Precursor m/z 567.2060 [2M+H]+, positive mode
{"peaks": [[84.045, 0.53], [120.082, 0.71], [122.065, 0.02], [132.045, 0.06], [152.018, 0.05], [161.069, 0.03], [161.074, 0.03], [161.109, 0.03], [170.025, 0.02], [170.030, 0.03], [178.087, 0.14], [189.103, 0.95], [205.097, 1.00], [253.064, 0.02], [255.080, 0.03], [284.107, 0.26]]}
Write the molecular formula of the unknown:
C12H17N3O3S
Proposed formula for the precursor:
C24H35N6O6S2+
What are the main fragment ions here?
189.103 C11H13N2O+, 132.045 C8H6NO+, 84.045 C4H6NO+
List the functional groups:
sulfonamide; urea; benzene ring
SMILES:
CNS(=O)(=O)c1ccc(CNC(=O)N2CCC2)cc1
Instrument:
Bruker timsTOF Pro 2
Energy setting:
60 eV
Collision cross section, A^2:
216.4
